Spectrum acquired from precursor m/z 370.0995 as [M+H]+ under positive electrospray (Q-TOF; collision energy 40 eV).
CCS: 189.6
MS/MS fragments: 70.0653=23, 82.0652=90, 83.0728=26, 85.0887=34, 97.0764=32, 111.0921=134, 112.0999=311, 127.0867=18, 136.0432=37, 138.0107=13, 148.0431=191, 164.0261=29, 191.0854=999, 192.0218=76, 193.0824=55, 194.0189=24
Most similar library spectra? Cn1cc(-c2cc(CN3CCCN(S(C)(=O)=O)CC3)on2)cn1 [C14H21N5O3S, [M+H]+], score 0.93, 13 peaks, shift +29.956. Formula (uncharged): C16H20ClN3O3S. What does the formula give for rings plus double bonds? 8. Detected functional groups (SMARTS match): tertiary amine, sulfonamide, benzene ring, aryl chloride. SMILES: CS(=O)(=O)N1CCCN(Cc2cc(-c3ccc(Cl)cc3)no2)CC1.
